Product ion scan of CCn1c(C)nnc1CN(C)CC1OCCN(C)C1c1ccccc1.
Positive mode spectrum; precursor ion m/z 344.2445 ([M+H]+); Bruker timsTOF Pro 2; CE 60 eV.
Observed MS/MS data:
mass/charge | relative abundance
91.055 | 370
115.055 | 408
117.071 | 1000
118.066 | 641
124.087 | 641
134.096 | 87
146.097 | 510
158.096 | 47
